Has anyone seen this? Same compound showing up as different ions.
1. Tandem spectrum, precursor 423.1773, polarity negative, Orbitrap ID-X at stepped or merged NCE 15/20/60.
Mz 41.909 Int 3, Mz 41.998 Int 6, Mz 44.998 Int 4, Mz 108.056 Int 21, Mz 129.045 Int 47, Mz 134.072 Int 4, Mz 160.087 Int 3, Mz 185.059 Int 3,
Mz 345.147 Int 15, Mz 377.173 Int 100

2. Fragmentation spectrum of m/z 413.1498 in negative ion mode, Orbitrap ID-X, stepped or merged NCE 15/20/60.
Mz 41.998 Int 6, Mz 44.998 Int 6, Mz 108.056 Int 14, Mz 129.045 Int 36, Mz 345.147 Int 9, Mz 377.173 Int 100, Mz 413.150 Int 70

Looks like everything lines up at 378.1791 from 423.1773 as [M+HCOO]-, 378.1804 from 413.1498 as [M+Cl]- neutral.
{"formula": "C20H22N6O2", "fragments": "from the [M+Cl]- precursor, 377.173 C20H21N6O2-, 345.147 C19H17N6O-, 129.045 C8H5N2-, 108.056 C5H6N3-, 41.998 CNO-", "smiles": "COC1CC(CNC(=O)c2cnc3cnccc3c2)N(c2cc(C)ncn2)C1"}
